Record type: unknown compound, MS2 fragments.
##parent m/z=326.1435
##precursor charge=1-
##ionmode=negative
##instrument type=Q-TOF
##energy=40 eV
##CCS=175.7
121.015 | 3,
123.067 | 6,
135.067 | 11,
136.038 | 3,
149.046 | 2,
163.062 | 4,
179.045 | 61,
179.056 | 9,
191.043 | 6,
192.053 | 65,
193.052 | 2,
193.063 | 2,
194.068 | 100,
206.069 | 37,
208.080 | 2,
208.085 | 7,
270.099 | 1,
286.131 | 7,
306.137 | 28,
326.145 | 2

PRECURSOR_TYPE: [M-H]-
From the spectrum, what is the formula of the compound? C14H19F2N5O2
What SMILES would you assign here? Cn1c(NCC2CCCCC2(F)F)nc2c1c(=O)[nH]c(=O)n2C
